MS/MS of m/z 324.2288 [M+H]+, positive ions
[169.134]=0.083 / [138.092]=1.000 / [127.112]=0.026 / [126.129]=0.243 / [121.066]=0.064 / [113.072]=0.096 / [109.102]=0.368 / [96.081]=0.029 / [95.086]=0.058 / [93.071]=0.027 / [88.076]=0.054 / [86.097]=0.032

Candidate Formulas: C17H29N3O3 (+2.0 ppm), C11H30N7O2P (+5.1 ppm), C15H26FN7 (-5.7 ppm), C10H26FN9O2 (+6.7 ppm); 15 CHNOPSFCl formulas within 10 ppm
Formula: C17H29N3O3
Fragments: 169.134 C9H17N2O+; 138.092 C8H12NO+; 126.129 C8H16N+; 121.066 C8H9O+; 113.072 C5H9N2O+; 109.102 C8H13+; 95.086 C7H11+; 88.076 C4H10NO+
Smiles: CC1(C)CC(NC(=O)NC23CCCCC2NC(=O)C3)C(C)(C)O1
Instrument: Bruker timsTOF Pro 2
Collision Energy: 40 eV
Ccs: 179.4
